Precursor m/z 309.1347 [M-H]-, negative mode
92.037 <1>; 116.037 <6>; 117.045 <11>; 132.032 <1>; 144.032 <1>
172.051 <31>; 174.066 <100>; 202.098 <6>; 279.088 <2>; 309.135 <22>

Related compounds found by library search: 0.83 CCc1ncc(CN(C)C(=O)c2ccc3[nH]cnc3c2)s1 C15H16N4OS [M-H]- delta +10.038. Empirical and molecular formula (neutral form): C17H18N4O2. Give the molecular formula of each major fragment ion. 174.066 C9H8N3O-, 172.051 C9H6N3O-, 117.045 C7H5N2-. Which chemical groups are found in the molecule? amide, benzene ring, pyridine, imidazole. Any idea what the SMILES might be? CCOc1ncccc1CN(C)C(=O)c1ccc2nc[nH]c2c1. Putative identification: N-[(2-ETHOXYPYRIDIN-3-YL)METHYL]-N-METHYL-1H-1,3-BENZODIAZOLE-5-CARBOXAMIDE. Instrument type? Orbitrap ID-X. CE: NCE 45%.
